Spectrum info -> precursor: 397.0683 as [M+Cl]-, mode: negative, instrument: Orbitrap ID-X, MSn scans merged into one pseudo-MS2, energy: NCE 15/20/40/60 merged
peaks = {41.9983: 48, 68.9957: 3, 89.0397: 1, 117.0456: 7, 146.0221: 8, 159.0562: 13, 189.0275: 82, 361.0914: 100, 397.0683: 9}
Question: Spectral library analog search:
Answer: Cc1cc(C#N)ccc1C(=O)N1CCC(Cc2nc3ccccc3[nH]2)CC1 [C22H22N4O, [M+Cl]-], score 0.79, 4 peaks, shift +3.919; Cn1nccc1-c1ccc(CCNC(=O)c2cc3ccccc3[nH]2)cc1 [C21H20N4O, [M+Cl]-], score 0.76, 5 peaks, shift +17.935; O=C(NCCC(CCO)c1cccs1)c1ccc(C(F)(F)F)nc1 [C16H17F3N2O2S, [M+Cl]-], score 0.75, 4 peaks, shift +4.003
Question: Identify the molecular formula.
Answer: C17H13F3N4O2
Question: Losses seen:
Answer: ClH (hydrogen chloride) to 361.0914
Question: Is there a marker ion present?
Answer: 41.9983 = cyanate
Question: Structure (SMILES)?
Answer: O=C(NCCc1nnc(-c2ccccc2)o1)c1ccnc(C(F)(F)F)c1
